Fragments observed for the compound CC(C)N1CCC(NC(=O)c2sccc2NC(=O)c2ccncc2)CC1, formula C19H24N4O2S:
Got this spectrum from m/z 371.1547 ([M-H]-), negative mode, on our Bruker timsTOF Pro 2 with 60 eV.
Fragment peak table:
strong (>30%): 201.013 [C10H5N2OS-] 176.018 [C9H6NOS-] 175.033 [C9H7N2S-] 123.986 [C5H2NOS-] 78.035 [C5H4N-]
medium (5-30%): 203.029 [C10H7N2OS-] 174.026 [C9H6N2S-] 148.022 [C8H6NS-] 148.009 [C7H4N2S-] 141.046 124.023 [C6H6NS-] 95.991 [C4H2NS-]
weak (<5%): 188.005 [C9H4N2OS-] 149.018 [C7H5N2S-]
